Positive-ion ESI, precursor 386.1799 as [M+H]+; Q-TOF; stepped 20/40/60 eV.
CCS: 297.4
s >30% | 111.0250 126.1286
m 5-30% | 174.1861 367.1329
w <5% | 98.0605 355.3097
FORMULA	C19H28FNO4S
SMILES	CC(C)C(C)N(C1CC1)S(=O)(=O)c1ccc(OC2CCOCC2)c(F)c1
NAME	N-cyclopropyl-3-fluoro-N-(3-methylbutan-2-yl)-4-(oxan-4-yloxy)benzene-1-sulfonamide
